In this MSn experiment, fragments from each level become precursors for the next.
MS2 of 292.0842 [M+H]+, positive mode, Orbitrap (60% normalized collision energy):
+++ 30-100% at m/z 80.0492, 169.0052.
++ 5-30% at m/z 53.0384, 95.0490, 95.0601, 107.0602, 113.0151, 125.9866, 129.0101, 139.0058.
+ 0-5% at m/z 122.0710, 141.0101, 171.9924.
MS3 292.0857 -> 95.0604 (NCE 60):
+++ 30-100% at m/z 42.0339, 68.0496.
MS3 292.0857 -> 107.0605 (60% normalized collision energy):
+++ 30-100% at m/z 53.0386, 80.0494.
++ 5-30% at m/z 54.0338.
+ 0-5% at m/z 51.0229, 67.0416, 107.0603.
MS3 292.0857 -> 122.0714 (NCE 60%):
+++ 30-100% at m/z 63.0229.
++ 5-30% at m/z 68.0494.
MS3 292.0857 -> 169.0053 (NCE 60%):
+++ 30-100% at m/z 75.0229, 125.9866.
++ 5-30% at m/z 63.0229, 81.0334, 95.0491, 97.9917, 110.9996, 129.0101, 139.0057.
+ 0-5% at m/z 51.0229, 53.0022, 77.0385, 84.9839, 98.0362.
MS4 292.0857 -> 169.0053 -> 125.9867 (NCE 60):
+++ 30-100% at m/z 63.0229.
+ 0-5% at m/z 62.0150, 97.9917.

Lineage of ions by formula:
C14H15ClN3O2+ -(C9H8ClNO2)-> C5H7N2+
C14H15ClN3O2+ -(C8H8ClNO2)-> C6H7N2+
C14H15ClN3O2+ -(C8H7ClO2)-> C6H8N3+
C14H15ClN3O2+ -(C6H9N3)-> C8H6ClO2+ -(C2H3O)-> C6H3ClO+
What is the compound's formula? C14H14ClN3O2. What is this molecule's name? 5-(4-CHLORO-2-METHOXYBENZOYL)-4,5,6,7-TETRAHYDRO-1H-IMIDAZO[4,5-C]PYRIDINE. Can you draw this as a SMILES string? COc1cc(Cl)ccc1C(=O)N1CCc2nc[nH]c2C1.
